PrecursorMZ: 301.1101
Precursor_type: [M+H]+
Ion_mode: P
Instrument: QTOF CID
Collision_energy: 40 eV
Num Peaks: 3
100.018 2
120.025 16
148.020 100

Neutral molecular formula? C15H13FN4O2. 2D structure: Cc1nc(C2CCCN2C(=O)c2ccc(F)c(C#N)c2)no1. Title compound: 2-fluoro-5-[2-(5-methyl-1,2,4-oxadiazol-3-yl)pyrrolidine-1-carbonyl]benzonitrile.
